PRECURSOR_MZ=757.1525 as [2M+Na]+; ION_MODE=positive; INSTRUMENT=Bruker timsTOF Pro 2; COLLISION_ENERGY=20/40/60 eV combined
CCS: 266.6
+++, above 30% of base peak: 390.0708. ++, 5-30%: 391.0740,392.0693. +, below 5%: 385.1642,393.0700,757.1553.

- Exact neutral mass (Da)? 367.0813
- Elemental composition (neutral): C19H17N3OS2
- Major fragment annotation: 390.0708 C19H17N3NaOS2+
